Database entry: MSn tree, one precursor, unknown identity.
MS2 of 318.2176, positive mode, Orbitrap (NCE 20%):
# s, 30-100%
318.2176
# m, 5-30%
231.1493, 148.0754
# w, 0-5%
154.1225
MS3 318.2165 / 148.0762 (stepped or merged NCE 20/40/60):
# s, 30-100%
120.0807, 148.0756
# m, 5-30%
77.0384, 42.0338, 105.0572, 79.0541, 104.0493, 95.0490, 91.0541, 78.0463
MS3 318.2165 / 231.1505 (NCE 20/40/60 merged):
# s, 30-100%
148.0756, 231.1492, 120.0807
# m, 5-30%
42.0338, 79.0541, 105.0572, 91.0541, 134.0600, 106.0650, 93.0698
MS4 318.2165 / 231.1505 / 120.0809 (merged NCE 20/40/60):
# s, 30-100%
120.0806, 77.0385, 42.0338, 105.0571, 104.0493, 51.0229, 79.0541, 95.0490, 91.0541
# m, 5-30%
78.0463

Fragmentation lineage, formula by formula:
C18H28N3O2+, minus C9H18N2O gives C9H10NO+
C18H28N3O2+, minus C4H9NO gives C14H19N2O+, minus C6H9NO gives C8H10N+
Adduct	[M+H]+
Formula	C18H27N3O2
Smiles	CN(C)c1cccc(C(=O)NCC2(N3CCOCC3)CCC2)c1
